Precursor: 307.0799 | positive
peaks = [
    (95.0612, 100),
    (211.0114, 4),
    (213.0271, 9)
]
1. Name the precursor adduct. [M+H]+
2. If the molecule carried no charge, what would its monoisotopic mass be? 306.0721
3. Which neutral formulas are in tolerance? C12H14N6S2 (+1.6 ppm), C11H18F4OS2 (-2.9 ppm), C7H16ClFN4O6 (-5.3 ppm), C8H14ClF3N4O3 (+6.4 ppm); 67 CHNOPSFCl formulas within 10 ppm
4. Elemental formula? C12H14N6S2
5. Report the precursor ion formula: C12H15N6S2+
6. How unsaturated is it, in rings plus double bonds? 9
7. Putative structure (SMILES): CSc1nc2ncnc(N(C)Cc3cnn(C)c3)c2s1
8. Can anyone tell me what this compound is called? N-methyl-N-[(1-methyl-1H-pyrazol-4-yl)methyl]-2-(methylsulfanyl)-[1,3]thiazolo[4,5-d]pyrimidin-7-amine
9. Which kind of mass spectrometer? Bruker timsTOF Pro 2
10. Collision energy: 40 eV
11. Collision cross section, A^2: 168.9
